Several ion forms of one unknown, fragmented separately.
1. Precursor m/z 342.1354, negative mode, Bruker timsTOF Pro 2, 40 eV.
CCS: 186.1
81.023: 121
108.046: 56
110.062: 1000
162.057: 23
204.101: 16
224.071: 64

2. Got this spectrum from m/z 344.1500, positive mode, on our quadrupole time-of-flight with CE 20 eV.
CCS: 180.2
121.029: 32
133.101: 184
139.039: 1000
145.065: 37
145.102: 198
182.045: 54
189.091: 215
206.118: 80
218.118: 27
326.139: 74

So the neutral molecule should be 343.1427 from 342.1354 as [M-H]-, 343.1427 from 344.1500 as [M+H]+.
1. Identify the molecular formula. C19H21NO5
2. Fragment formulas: from the [M+H]+ precursor, 206.118 C12H16NO2+; 189.091 C12H13O2+; 145.102 C11H13+; 139.039 C7H7O3+; 133.101 C10H13+
3. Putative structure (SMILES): Cc1oc(CNC(=O)C2CCCOC2c2ccccc2)cc1C(=O)O
